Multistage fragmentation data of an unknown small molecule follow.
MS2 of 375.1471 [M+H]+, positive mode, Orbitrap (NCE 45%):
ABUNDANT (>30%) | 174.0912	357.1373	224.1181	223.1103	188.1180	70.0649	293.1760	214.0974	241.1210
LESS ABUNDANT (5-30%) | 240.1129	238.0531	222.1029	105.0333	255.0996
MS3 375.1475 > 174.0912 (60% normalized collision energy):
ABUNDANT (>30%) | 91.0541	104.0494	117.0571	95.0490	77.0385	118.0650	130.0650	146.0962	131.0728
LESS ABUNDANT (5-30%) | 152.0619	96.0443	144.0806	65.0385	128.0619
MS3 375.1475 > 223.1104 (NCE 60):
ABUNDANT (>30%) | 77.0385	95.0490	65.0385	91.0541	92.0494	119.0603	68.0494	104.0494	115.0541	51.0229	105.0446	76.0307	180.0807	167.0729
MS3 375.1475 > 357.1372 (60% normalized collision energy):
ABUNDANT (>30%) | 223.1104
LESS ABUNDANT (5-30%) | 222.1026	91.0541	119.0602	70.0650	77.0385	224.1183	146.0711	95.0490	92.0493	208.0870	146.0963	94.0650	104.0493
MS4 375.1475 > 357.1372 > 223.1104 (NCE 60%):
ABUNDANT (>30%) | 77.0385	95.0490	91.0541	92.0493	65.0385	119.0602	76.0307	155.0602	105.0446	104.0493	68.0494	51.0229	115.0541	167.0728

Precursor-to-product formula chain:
C18H23N4O3S+ -(H2O)-> C18H21N4O2S+ -(C4H8NO2S)-> C14H13N3+
formula: C18H22N4O3S
smiles: Cc1c(NC(=O)c2ccc(S(=O)(=O)N3CCCC3)cc2)n[nH]c1C1CC1
